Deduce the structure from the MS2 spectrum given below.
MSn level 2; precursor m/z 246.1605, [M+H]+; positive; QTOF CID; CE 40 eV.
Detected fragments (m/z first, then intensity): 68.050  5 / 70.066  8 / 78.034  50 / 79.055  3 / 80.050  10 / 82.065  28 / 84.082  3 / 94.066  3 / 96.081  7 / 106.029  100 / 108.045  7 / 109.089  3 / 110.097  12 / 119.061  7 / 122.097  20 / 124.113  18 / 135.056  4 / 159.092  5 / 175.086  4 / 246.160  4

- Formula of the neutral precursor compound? C14H19N3O
- Compound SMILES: O=C(NCC1CCN(C2CC2)C1)c1ccncc1
